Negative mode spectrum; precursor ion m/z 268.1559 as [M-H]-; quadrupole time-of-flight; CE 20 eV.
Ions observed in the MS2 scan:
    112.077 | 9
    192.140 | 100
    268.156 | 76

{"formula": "C14H23NO4", "groups": "carboxylic acid, amide, methoxy, piperidine", "name": "1-(2,2-dimethylcyclopropanecarbonyl)-4-(methoxymethyl)piperidine-4-carboxylic acid", "smiles": "COCC1(C(=O)O)CCN(C(=O)C2CC2(C)C)CC1"}
